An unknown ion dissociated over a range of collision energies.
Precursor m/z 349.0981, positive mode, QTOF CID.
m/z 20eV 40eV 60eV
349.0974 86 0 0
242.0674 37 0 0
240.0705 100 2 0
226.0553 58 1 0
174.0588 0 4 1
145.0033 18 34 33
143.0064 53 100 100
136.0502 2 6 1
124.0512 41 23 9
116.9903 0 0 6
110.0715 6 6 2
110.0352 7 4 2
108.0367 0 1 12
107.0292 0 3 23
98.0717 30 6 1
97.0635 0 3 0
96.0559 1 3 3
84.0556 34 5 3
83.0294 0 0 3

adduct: [M+H]+
fragments: 226.0553 C10H10ClFN3+, 143.0064 C7H5ClF+, 124.0512 C5H6N3O+, 108.0367 C7H5F+, 107.0292 C7H4F+, 98.0717 C4H8N3+, 84.0556 C3H6N3+
formula: C15H14ClFN6O
smiles: Cn1cc(NC(=O)Nc2ccnn2Cc2ccc(Cl)c(F)c2)cn1
